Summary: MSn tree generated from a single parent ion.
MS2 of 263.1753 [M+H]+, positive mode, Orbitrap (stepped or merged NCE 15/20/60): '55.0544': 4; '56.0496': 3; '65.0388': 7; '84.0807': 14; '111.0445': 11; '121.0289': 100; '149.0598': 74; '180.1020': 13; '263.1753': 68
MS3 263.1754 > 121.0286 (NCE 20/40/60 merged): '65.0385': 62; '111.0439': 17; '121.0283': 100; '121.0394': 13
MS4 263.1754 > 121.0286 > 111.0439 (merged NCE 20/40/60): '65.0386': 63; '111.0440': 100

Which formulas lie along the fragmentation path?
C15H23N2O2+ -(C8H18N2)-> C7H5O2+
Determine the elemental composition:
C15H22N2O2
Which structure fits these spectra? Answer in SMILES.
c1(C(=O)N(C)C2CCNCC2)ccc(OCC)cc1
Substance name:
4-ethoxy-N-methyl-N-piperidin-4-ylbenzamide
